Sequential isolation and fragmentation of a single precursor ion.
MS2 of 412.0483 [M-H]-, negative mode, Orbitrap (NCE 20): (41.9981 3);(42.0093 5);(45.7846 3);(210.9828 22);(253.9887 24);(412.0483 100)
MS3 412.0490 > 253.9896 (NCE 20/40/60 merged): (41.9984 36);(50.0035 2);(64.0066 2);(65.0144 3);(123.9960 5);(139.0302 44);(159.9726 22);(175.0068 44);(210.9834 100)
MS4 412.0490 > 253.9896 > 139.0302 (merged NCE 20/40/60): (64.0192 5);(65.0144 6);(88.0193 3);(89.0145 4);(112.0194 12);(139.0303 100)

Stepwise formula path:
C18H12Cl2N7O- -(C8H6N4)-> C10H6Cl2N3O- -(CH3Cl2NO)-> C9H3N2-
formula	C18H13Cl2N7O
smiles	O=C(NC(c1ccccc1)c1nn[nH]n1)c1ccn(-c2ccc(Cl)cc2Cl)n1
